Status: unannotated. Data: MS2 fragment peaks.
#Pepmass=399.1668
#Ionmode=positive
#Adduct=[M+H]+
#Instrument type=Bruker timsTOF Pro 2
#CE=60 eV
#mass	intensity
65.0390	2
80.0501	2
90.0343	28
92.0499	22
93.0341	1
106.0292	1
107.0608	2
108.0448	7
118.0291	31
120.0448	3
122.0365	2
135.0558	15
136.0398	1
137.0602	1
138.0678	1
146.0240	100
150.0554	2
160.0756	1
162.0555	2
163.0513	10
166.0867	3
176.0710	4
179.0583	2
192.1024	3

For [M+H]+ the neutral molecule weighs 399.1668 - 1.0073 = 398.1595.
Formula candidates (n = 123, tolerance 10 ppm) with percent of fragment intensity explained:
C11H24F2N10S2 +0.1 ppm, 100%
C13H22N10O3S -0.5 ppm, 100%
C20H22N4O5 +1.3 ppm, 100%
Result: C20H22N4O5 (+1.3 ppm, RDBE 12). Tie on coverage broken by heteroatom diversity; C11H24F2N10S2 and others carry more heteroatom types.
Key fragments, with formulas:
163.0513 C8H7N2O2+, loss of C12H16N2O3
146.0240 C8H4NO2+, loss of C12H19N3O3
135.0558 C7H7N2O+, loss of C13H16N2O4
118.0291 C7H4NO+, loss of C13H19N3O4
108.0448 C6H6NO+, loss of C14H17N3O4
92.0499 C6H6N+, loss of C14H17N3O5
90.0343 C6H4N+, loss of C14H19N3O5
Fragment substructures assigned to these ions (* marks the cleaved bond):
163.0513 *C(=O)c1cccc(NC(N)=O)c1
146.0240 *C(=O)Nc1cccc(C(*)=O)c1
135.0558 *c1cccc(NC(N)=O)c1
92.0499 *Nc1cccc(*)c1
Output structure COc1cc(OC)cc(N2CCC(NC(=O)c3cccc(NC(N)=O)c3)C2=O)c1, formula C20H22N4O5.
